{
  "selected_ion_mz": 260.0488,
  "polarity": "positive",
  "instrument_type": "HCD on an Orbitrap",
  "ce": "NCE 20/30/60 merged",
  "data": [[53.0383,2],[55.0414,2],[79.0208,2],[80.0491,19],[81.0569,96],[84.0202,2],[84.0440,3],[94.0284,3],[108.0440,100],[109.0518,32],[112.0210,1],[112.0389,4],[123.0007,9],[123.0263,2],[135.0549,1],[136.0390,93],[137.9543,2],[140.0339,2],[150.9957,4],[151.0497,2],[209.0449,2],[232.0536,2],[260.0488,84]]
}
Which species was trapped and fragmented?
[M+H]+
Mass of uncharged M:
259.0415
Formula, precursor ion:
C12H10N3O2S+
Assign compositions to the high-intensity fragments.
123.0007 C5H3N2S+, 109.0518 C6H7NO+, 108.0440 C6H6NO+, 81.0569 C5H7N+, 80.0491 C5H6N+
Fragment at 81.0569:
C5H7N+
Which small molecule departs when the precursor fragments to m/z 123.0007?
C7H7NO2
Which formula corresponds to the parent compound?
C12H9N3O2S
Determine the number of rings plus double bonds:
10
Substructure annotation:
pyridine, thiophene
SMILES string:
Cn1c(-c2nc(-c3ccsc3)no2)cccc1=O
